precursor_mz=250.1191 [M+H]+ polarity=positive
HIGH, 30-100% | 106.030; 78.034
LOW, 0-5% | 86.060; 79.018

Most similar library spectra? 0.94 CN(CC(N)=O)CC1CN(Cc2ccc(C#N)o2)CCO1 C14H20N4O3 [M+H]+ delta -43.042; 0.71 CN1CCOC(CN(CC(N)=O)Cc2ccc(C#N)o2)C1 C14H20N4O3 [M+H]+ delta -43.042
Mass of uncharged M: 249.1113
Formula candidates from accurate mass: C12H15N3O3 (+1.9 ppm), C9H16FN3O4 (-2.7 ppm), C10H12FN7 (-8.0 ppm), C12H15F4N (-9.0 ppm), C12H18ClF2N (+9.0 ppm); 10 CHNOPSFCl formulas within 10 ppm
From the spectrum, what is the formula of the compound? C12H15N3O3
What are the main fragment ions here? 106.030 C6H4NO+, 86.060 C4H8NO+, 79.018 C5H3O+, 78.034 C5H4N+
Structure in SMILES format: CNC(=O)C1CN(Cc2ccc(C#N)o2)CCO1
Instrument: Bruker timsTOF Pro 2
Collision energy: 40 eV
Collision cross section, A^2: 157.4
